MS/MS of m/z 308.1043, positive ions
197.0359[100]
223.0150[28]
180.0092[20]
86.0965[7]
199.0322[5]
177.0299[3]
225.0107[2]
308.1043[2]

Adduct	[M+H]+
Neutral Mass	307.0966
Formula	C12H16F3N3OS
Fragments	223.0150 C7H6F3N2OS+, 197.0359 C6H8F3N2S+, 180.0092 C6H5F3NS+, 86.0965 C5H12N+
Smiles	N(C(=O)NC(c1nc(C)cs1)C(F)(F)F)C1(CC)CC1
Instrument	Bruker timsTOF Pro 2
Collision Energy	20 eV
Ccs	161.5
